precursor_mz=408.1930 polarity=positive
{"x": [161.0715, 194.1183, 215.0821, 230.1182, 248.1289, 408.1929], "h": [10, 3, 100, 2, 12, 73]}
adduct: [M+H]+
candidate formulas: C23H25N3O4 (+3.0 ppm), C16H33F3NO3PS (-3.3 ppm), C18H26ClN7O2 (+5.1 ppm), C13H31F2N5O3S2 (+5.1 ppm); 106 CHNOPSFCl formulas within 10 ppm
formula: C23H25N3O4
smiles: CCOc1cc2c(cc1NC(=O)CCn1cnc3c(C)cccc3c1=O)OC(C)C2
name: N-(5-ethoxy-2-methyl-2,3-dihydro-1-benzofuran-6-yl)-3-(8-methyl-4-oxo-3,4-dihydroquinazolin-3-yl)propanamide
instrument: Bruker timsTOF Pro 2
collision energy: 20 eV
ccs: 205.5
